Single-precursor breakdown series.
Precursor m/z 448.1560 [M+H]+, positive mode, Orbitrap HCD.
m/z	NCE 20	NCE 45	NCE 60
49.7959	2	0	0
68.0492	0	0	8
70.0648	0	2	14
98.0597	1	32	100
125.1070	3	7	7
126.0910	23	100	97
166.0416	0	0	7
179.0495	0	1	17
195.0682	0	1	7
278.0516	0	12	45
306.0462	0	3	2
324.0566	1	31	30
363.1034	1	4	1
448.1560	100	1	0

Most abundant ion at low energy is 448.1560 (C21H27ClN5O2S+); at high energy it is 98.0597 (C5H8NO+).
Major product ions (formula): 278.0516 C13H13ClN3S+, 126.0910 C7H12NO+, 98.0597 C5H8NO+, 70.0648 C4H8N+. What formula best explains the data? C21H26ClN5O2S. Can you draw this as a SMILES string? O=C(NCCCN1CCCC1=O)c1csc(N2CCN(c3ccc(Cl)cc3)CC2)n1.
